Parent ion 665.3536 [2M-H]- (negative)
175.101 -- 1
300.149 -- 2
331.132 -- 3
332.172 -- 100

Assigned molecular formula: C16H23N5O3
List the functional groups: amide, methoxy, pyrazole
Tentative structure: COC1CCOCC1NC(=O)c1cc(-c2c(C)nn(C)c2C)n[nH]1
MS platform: Bruker timsTOF Pro 2
Energy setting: 40 eV
CCS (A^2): 257.4
